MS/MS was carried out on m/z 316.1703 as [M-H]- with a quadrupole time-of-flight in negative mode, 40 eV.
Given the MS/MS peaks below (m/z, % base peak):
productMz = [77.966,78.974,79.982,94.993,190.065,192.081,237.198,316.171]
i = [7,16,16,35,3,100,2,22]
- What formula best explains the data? C14H27N3O3S
- Output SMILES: CC1(C)C(C(=O)N2CCCC(CNS(N)(=O)=O)C2)C1(C)C
